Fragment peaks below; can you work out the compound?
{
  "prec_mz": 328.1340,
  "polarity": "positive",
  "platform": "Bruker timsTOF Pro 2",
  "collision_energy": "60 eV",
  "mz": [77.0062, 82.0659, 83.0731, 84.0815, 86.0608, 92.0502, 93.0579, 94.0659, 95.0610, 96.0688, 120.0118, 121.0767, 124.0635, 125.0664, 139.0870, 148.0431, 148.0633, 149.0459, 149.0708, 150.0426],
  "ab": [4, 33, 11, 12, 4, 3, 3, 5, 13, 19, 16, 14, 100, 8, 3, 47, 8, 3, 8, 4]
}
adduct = [M+H]+
neutral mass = 327.1253
precursor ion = C14H22N3O4S+
fragments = 148.0431 C5H10NO2S+, 124.0635 C6H8N2O+, 82.0659 C5H8N+
formula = C14H21N3O4S
rdbe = 6
groups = amide; methoxy; tertiary amine; pyridine
smiles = COc1ncc(C)cc1NC(=O)CC1CS(=O)(=O)CCN1C
